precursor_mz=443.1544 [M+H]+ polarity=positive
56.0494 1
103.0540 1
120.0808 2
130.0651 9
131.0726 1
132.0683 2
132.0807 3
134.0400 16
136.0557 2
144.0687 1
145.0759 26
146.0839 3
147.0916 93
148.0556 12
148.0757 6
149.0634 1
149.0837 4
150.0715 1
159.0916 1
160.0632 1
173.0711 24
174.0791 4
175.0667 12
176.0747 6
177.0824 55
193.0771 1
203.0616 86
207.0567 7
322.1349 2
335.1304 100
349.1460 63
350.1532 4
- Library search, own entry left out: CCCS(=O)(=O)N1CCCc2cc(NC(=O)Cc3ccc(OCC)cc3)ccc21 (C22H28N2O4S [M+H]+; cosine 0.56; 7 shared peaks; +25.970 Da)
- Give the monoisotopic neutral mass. 442.1475
- Formula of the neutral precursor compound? C22H23FN4O3S
- Precursor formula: C22H24FN4O3S+
- MS2 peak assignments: 349.1460 C20H18FN4O+, 335.1304 C19H16FN4O+, 203.0616 C11H8FN2O+, 177.0824 C10H10FN2+, 175.0667 C10H8FN2+, 173.0711 C10H9N2O+, 147.0916 C9H11N2+, 145.0759 C9H9N2+
- What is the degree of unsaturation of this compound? 13
- Suggested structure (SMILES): CCS(=O)(=O)N1CCCc2cc(NC(=O)c3cc(-c4ccc(F)cc4)nn3C)ccc21
- Instrument: Orbitrap ID-X
- Collision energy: NCE 60%
